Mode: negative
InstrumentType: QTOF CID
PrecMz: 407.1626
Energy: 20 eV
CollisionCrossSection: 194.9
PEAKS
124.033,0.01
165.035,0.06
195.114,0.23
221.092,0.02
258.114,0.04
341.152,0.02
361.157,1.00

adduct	[M+HCOO]-
formula	C19H23FN2O4
precursor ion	C20H24FN2O6-
neutral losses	CH2O2 (formic acid from the adduct) to 361.157
smiles	C(C(=O)N1C(C(=O)NC2CC2)CC2OCCC21)c1ccc(OC)cc1F
